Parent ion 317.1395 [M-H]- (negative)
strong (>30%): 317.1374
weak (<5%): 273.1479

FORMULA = C18H22O5
SMILES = C1(=O)OC(C)CCCC(=O)CCCC=Cc2cc(O)cc(O)c21
NAME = (S,E)-Zearalenone
REPORTED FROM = Gibberella zeae, Fusarium roseum, Gibberella intricans and 4 more
INSTRUMENT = Orbitrap ID-X
COLLISION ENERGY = 20% (normalized)
